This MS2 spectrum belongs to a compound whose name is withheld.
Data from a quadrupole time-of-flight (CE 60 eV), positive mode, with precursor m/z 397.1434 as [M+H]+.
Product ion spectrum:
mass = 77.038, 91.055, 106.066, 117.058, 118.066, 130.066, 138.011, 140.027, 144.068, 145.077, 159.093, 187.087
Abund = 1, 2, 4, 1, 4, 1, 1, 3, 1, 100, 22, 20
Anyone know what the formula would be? C21H21ClN4O2. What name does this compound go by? N-[1-(3-chlorophenyl)-2-oxopyrrolidin-3-yl]-3-(4-methyl-1H-1,3-benzodiazol-2-yl)propanamide. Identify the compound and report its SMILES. c1ccc2[nH]c(CCC(=O)NC3CCN(c4cccc(Cl)c4)C3=O)nc2c1C.
